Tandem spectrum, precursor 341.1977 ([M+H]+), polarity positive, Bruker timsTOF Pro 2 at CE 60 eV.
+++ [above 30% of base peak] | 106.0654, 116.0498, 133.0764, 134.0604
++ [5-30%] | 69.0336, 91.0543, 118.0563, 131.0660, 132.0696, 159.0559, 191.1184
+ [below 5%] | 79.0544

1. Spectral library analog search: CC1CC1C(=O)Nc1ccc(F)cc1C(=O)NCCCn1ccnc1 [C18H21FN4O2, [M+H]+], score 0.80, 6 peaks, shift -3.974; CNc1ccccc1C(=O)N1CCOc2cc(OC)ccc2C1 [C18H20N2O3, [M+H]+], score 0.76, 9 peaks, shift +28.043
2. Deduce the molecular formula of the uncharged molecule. C19H24N4O2
3. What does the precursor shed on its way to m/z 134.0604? C11H17N3O
4. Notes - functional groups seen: amide, benzene ring, imidazole
5. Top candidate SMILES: Cc1nccn1CCCNC(=O)c1ccccc1N(C)C(=O)C1CC1
